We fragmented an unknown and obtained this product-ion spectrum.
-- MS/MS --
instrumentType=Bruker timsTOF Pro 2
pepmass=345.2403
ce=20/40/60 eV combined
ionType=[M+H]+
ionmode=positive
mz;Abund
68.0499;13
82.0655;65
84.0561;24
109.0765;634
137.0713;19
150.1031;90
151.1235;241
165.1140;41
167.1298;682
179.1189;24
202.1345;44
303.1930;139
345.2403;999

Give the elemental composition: C18H28N6O. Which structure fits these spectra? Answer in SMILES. Cc1nn(C(C)C)c(C)c1CC(=O)N1CCC(c2nncn2C)CC1.
